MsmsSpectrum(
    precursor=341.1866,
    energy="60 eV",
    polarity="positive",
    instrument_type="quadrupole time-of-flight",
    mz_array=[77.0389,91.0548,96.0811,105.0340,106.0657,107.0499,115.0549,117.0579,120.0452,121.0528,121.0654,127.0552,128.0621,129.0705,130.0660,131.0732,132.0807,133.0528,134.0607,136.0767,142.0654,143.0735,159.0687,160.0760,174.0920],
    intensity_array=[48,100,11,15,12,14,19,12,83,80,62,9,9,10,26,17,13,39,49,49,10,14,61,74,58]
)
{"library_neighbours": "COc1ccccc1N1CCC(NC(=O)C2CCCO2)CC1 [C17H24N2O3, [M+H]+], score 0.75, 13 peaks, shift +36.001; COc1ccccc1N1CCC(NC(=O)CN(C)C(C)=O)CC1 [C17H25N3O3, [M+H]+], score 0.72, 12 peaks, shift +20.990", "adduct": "[M+H]+", "formula": "C20H24N2O3", "diagnostic_ions": "91.0548 = benzyl/tropylium, 77.0389 = phenyl", "name": "2-methoxy-N-[1-(2-methoxyphenyl)pyrrolidin-3-yl]-2-phenylacetamide", "smiles": "COc1ccccc1N1CCC(NC(=O)C(OC)c2ccccc2)C1"}
